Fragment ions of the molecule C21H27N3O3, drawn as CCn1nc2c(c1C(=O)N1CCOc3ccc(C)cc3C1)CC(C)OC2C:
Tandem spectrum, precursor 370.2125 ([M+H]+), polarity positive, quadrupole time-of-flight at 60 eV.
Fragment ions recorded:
(77.039 : 10)[C6H5+] (80.050 : 14) (91.055 : 7)[C7H7+] (105.071 : 3)[C8H9+] (106.040 : 9)[C5H4N3+] (107.061 : 17)[C6H7N2+] (109.041 : 3) (119.061 : 3)[C7H7N2+] (119.087 : 10)[C9H11+] (121.066 : 16)[C8H9O+] (134.072 : 59)[C7H8N3+] (135.057 : 100)[C7H7N2O+] (135.093 : 15)[C8H11N2+] (137.072 : 3)[C7H9N2O+] (147.081 : 3)[C10H11O+] (162.097 : 8) (163.088 : 9)[C9H11N2O+] (178.099 : 67)[C9H12N3O+] (179.085 : 41) (222.125 : 10)[C11H16N3O2+]
Collision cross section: 192.4
